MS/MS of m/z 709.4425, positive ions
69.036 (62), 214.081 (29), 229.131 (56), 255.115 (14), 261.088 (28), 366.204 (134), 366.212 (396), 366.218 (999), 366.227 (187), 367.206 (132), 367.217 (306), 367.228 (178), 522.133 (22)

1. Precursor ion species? [2M+Na]+
2. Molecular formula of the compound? C20H29N3O2
3. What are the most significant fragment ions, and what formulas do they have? 229.131 C12H18N2NaO+
4. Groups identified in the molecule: methoxy; aniline nitrogen; urea; benzene ring; pyrrolidine
5. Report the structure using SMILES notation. COc1cccc(N2CCC(CNC(=O)NC(C3CC3)C3CC3)C2)c1
6. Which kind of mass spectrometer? Bruker timsTOF Pro 2
7. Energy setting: 60 eV
8. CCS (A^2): 254.1
